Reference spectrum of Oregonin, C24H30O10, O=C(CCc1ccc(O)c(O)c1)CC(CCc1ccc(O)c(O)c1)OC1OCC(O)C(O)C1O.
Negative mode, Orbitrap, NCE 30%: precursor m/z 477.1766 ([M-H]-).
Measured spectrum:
327.1217; 100
205.0863; 27 = C12H13O3-
179.0711; 4 = C10H11O3-
147.0452; 3 = C9H7O2-
121.0297; 2 = C7H5O2-
59.0137; 2 = C2H3O2-
